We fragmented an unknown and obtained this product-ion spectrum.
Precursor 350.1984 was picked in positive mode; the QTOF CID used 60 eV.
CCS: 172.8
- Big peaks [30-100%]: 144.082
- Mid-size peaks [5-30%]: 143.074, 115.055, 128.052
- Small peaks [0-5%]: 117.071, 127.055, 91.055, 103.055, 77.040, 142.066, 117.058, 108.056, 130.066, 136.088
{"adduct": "[M+H]+", "formula": "C20H23N5O", "smiles": "Cc1cn(CC(=O)N2CCCN(c3cccnn3)CC2)c2ccccc12"}
